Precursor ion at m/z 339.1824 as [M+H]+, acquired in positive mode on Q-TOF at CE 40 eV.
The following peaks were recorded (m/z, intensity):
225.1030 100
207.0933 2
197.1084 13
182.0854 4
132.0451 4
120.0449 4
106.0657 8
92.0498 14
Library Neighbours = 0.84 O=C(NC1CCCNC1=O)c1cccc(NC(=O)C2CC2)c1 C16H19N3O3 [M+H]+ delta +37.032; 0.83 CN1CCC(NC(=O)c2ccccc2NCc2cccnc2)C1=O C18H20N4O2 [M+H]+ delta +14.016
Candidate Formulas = C19H22N4O2 (+2.5 ppm), C9H23FN10OS (-2.9 ppm), C15H30O6S (-3.5 ppm), C17H21F3N4 (+9.7 ppm); 38 CHNOPSFCl formulas within 10 ppm
Formula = C19H22N4O2
Precursor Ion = C19H23N4O2+
Groups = amide; tertiary amine; benzene ring; pyridine; pyrrolidine
Smiles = Cc1cccc(C(=O)Nc2ccccc2CN2CCCC2C(N)=O)n1
